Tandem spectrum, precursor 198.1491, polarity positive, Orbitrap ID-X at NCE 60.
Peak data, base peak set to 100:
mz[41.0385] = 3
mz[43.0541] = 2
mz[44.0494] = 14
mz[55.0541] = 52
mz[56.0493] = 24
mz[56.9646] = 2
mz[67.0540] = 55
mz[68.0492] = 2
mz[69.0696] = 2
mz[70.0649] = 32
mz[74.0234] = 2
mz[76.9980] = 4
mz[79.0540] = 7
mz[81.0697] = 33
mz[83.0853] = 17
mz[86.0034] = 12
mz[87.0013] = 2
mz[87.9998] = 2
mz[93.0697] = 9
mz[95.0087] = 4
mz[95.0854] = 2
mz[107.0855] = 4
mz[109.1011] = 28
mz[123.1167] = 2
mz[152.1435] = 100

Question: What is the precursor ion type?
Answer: [M+H]+
Question: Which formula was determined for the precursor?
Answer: C11H20NO2+
Question: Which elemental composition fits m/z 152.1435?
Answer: C10H18N+
Question: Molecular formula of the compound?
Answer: C11H19NO2
Question: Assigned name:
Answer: trans-4-Cyclohexyl-L-proline
Question: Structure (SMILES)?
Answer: O=C(O)C1CC(C2CCCCC2)CN1
